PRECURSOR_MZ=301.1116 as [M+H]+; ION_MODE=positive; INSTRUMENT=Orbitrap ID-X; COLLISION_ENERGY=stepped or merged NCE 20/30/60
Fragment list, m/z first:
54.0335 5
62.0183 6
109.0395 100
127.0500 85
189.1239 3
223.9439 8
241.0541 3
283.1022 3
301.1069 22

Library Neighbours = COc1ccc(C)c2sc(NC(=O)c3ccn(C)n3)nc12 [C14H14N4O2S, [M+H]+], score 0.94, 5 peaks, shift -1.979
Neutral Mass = 300.1045
Formula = C15H16N4OS
Smiles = CC1CCc2c(sc(NC(=O)c3ccn(C)n3)c2C#N)C1
